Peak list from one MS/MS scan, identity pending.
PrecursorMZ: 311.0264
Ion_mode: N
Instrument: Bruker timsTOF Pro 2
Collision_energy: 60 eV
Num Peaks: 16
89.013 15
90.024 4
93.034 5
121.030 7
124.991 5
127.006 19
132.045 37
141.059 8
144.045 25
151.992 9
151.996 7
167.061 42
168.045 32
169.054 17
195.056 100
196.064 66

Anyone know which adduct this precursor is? [M-H]-. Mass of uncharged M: 312.0335. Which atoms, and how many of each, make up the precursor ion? C13H12ClN2O3S-. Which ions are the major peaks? 127.006 C5H4ClN2-; 124.991 C5H2ClN2-; 89.013 C5HN2-. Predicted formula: C13H13ClN2O3S. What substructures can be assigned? methoxy; aniline nitrogen; sulfonamide; benzene ring; pyridine; aryl chloride. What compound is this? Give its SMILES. c1cc(C)cc(OC)c1S(=O)(=O)Nc1ccc(Cl)cn1.
